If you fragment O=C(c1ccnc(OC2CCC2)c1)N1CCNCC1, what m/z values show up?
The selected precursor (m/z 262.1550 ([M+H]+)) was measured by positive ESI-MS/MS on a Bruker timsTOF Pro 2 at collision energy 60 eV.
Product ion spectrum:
strong, 30-100%: m/z 78.0347 [C5H4N+]	94.0296 [C5H4NO+]	122.0242 [C6H4NO2+]
medium, 5-30%: m/z 77.0393	80.0506 [C5H6N+]	92.0504 [C6H6N+]	95.0374 [C5H5NO+]	96.0453 [C5H6NO+]
CCS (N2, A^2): 167.5
